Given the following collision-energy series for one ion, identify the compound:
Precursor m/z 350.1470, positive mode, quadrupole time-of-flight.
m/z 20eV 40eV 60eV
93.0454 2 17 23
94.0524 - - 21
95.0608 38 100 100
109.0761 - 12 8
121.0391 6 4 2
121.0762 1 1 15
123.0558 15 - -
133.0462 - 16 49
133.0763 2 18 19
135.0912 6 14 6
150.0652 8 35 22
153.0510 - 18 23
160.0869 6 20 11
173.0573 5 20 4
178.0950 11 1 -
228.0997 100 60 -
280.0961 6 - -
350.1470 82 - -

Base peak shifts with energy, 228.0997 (C12H13F3N+) first, then 95.0608 (C5H7N2+) at the top of the ramp.
- What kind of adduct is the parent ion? [M+H]+
- Major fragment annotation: 228.0997 C12H13F3N+; 173.0573 C9H8F3+; 160.0869 C9H10N3+; 153.0510 C9H7F2+; 150.0652 C7H8N3O+; 123.0558 C6H7N2O+; 95.0608 C5H7N2+; 94.0524 C5H6N2+
- Provide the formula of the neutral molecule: C18H18F3N3O
- Which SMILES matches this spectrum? Cc1cnc(C(=O)N(C2CC2)C(C)c2cccc(C(F)(F)F)c2)cn1
- Name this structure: N-cyclopropyl-5-methyl-N-{1-[3-(trifluoromethyl)phenyl]ethyl}pyrazine-2-carboxamide
